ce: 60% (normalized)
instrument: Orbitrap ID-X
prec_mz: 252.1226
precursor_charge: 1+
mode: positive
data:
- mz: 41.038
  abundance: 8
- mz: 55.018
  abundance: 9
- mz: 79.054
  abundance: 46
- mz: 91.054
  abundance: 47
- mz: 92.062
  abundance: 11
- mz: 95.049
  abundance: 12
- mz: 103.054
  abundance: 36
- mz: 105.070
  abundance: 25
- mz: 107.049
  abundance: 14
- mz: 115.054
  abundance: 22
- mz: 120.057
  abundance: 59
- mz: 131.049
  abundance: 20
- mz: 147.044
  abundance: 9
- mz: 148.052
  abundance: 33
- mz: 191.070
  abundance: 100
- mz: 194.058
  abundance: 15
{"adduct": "[M+H]+", "formula": "C13H17NO4", "smiles": "C=CCc1cc(OC)c(O)c(C(=O)NCCO)c1", "name": "Alibendol"}
